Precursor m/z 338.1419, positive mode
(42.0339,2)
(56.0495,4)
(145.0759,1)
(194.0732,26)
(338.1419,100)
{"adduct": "[M+H]+", "formula": "C20H20ClN3", "fragments": "194.0732 C11H13ClN+; 56.0495 C3H6N+", "class": "Benzenoids > Benzene and substituted derivatives > Diphenylmethanes", "smiles": "Clc1ccc(C2(c3ccc(-c4cn[nH]c4)cc3)CCNCC2)cc1", "instrument": "Orbitrap ID-X", "collision_energy": "NCE 20"}
